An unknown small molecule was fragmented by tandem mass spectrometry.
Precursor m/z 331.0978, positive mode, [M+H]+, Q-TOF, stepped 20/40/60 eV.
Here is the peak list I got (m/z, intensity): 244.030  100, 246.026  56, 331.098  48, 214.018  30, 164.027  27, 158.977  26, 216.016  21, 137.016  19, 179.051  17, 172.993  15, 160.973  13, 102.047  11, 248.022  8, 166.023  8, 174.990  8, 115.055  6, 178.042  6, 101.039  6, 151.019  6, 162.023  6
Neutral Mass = 330.0902
Precursor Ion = C15H21Cl2N2O2+
Fragments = 244.030 C11H12Cl2NO+, 214.018 C10H10Cl2N+, 178.042 C10H9ClN+, 172.993 C8H7Cl2+, 164.027 C9H7ClN+, 158.977 C7H5Cl2+, 137.016 C8H6Cl+, 102.047 C8H6+
Neutral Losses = C4H9NO (morpholine) to 244.030
Formula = C15H20Cl2N2O2
Rdbe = 6
Groups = amide; tertiary amine; benzene ring; morpholine; aryl chloride
Smiles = CN(C)C(=O)CCN1CCOC(c2ccc(Cl)c(Cl)c2)C1
Name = 3-[2-(3,4-dichlorophenyl)morpholin-4-yl]-N,N-dimethylpropanamide
